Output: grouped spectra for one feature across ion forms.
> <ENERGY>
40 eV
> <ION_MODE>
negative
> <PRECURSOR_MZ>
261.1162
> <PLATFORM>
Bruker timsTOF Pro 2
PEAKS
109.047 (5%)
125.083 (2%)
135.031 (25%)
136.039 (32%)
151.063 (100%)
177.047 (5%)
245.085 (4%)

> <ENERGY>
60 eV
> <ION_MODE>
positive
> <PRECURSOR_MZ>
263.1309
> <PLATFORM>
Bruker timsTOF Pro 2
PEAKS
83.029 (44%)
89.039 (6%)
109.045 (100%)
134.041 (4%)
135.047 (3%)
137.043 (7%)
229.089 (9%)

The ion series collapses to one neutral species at 262.1235 from 261.1162 as [M-H]-, 262.1236 from 263.1309 as [M+H]+.
{"formula": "C13H15FN4O", "fragments": "from the [M-H]- precursor, 245.085 C12H10FN4O-, 151.063 C6H7N4O-, 136.039 C5H4N4O-, 135.031 C5H3N4O-, 109.047 C7H6F-", "smiles": "Cc1ccc(F)cc1C(=O)Nc1nnc(C(C)C)[nH]1"}
